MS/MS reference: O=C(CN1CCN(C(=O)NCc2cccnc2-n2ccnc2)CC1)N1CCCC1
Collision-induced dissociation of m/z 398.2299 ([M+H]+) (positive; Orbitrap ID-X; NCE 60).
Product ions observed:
+, ≤ 5 %	44.050,70.029,72.081,84.068,84.081,127.087,198.160
++, 5–30 %	56.050,70.065,97.076,98.084,125.071,131.060,158.071
+++, > 30 %	99.092,201.077
